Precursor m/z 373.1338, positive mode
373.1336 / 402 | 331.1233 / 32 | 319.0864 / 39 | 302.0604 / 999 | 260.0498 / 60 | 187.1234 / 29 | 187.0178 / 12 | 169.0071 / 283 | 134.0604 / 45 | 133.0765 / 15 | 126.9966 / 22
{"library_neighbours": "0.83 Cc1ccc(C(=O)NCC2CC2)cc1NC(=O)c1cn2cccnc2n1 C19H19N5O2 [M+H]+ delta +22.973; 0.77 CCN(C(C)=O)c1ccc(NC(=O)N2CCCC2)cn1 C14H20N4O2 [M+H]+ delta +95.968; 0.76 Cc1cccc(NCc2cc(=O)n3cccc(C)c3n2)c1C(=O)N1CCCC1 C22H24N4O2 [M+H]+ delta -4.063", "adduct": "[M+H]+", "formula": "C18H20N4O3S", "fragments": "319.0864 C14H15N4O3S+; 302.0604 C14H12N3O3S+; 260.0498 C12H10N3O2S+; 169.0071 C6H5N2O2S+; 134.0604 C8H8NO+", "rdbe": "11", "smiles": "CC(=O)Nc1nc(C(=O)Nc2cc(C(=O)NCC3CC3)ccc2C)cs1", "instrument": "Bruker timsTOF Pro 2", "collision_energy": "20 eV", "ccs": "198.8"}
